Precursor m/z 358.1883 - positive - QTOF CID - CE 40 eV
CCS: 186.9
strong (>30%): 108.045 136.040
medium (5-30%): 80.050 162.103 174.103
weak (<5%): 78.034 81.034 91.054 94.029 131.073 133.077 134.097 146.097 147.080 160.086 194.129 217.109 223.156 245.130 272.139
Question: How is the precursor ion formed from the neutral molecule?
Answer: [M+H]+
Question: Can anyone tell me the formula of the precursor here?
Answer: C18H24N5O3+
Question: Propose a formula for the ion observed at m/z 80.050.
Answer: C5H6N+
Question: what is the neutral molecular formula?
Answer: C18H23N5O3
Question: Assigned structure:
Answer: COCc1n[nH]c(C2CN(C(=O)c3ncoc3C3CC3)CC2C2CC2)n1
